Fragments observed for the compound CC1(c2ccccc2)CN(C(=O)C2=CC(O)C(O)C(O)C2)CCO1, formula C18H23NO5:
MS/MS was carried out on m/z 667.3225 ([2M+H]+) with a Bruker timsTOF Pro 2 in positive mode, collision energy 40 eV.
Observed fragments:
[316.1529, 141] (C18H22NO4+);
[334.1644, 999] (C18H24NO5+)
Ion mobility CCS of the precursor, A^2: 251.8
